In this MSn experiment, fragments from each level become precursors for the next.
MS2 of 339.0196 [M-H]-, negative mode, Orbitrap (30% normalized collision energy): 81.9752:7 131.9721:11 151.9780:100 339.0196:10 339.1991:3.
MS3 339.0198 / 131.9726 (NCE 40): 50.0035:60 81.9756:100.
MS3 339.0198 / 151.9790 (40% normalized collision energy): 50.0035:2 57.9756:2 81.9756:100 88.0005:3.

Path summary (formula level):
C10H10F3N4O2S2-, minus C6H10FN3O2S gives C4F2NS-
C10H10F3N4O2S2-, minus C6H9N3O2S gives C4HF3NS-
1. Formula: C10H11F3N4O2S2
2. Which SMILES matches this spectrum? Cc1cnn(C)c1S(=O)(=O)NCc1nc(C(F)(F)F)cs1
